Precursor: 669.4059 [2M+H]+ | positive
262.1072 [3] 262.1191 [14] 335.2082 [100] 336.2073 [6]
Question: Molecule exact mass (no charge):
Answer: 334.2005
Question: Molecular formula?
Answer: C17H26N4O3
Question: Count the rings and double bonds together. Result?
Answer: 7
Question: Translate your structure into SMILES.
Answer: CC(C)CNC(=O)NC(=O)CNC(C(=O)N(C)C)c1ccccc1
Question: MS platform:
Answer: Bruker timsTOF Pro 2
Question: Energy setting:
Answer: 20 eV
